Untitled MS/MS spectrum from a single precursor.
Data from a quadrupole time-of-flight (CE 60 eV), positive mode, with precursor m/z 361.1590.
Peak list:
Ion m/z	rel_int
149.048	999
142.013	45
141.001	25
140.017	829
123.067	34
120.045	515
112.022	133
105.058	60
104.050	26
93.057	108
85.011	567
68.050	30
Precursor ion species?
[M+H]+
Main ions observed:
149.048 C8H7NO2+; 140.017 C6H6NOS+; 120.045 C7H6NO+
Composition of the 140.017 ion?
C6H6NOS+
Assign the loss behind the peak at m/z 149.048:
C11H18NOS
Give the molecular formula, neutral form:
C19H24N2O3S
What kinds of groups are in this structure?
amide; methoxy; benzene ring; thiophene
Library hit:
5-(2,2-dimethylpropanamido)-N-(2-methoxyphenyl)-N,3-dimethylthiophene-2-carboxamide
2D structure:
COc1ccccc1N(C)C(=O)c1sc(NC(=O)C(C)(C)C)cc1C
